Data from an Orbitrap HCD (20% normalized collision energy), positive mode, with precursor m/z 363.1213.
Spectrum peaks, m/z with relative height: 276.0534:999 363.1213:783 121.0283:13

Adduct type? [M+H]+. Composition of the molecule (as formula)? C17H19ClN4O3. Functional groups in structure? amide, benzene ring, morpholine, pyrazole, aryl chloride. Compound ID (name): 4-chloro-1-ethyl-N-[4-(morpholin-4-ylcarbonyl)phenyl]-1H-pyrazole-5-carboxamide. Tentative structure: CCn1ncc(Cl)c1C(=O)Nc1ccc(C(=O)N2CCOCC2)cc1.
